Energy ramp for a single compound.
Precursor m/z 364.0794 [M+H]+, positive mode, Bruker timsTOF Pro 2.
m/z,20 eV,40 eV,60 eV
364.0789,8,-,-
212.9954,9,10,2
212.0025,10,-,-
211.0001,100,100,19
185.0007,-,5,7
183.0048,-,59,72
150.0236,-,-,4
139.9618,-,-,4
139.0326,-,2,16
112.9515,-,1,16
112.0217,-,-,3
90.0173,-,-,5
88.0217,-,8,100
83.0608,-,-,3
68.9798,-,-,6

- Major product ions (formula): 211.0001 C8H7N2OS2+, 183.0048 C7H7N2S2+
- Based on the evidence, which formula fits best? C16H17N3O3S2
- Assigned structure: COc1ccc(OC)c(NC(=O)c2cc3sc(N(C)C)nc3s2)c1
